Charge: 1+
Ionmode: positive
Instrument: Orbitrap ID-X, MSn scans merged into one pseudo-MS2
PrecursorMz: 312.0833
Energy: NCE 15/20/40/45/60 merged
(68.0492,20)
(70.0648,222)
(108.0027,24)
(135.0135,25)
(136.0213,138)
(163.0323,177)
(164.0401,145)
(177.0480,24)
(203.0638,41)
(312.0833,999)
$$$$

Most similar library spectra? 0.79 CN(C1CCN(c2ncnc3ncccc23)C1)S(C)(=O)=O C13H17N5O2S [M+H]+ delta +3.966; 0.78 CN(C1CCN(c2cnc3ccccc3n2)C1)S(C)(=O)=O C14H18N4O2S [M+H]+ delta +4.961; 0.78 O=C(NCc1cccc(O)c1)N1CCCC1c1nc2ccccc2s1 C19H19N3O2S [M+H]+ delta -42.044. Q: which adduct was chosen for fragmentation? [M+H]+. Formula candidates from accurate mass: C13H17N3O2S2 (-0.6 ppm), C8H17F3NO6P (+4.7 ppm), C13H11F6NO (+5.0 ppm); 31 CHNOPSFCl formulas within 5 ppm. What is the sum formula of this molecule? C13H17N3O2S2. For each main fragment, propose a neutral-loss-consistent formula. 164.0401 C8H8N2S+, 163.0323 C8H7N2S+, 70.0648 C4H8N+. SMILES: CN(C1CCN(c2nc3ccccc3s2)C1)S(C)(=O)=O. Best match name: N-[1-(1,3-benzothiazol-2-yl)pyrrolidin-3-yl]-N-methylmethanesulfonamide.
